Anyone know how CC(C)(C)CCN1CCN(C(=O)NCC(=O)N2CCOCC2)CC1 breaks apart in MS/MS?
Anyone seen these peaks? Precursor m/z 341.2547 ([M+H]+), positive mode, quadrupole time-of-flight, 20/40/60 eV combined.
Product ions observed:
**+++ (>30%)** 171.1870
**++ (5-30%)** 254.1871; 226.1921; 197.1659; 171.0773
**+ (<5%)** 341.2557; 128.1443; 88.0766
CCS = 182.3
